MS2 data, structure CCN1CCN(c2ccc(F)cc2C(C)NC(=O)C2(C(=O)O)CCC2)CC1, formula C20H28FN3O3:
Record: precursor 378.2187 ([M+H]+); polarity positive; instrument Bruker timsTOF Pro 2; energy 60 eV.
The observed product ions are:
84.081	100	C5H10N+
148.056	68	C9H7FN+
149.062	59
150.072	60	C9H9FN+
162.072	94	C10H9FN+
163.079	58	C10H10FN+
178.103	50	C11H13FN+
206.122	69	C12H15FN2+
CCS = 185.6
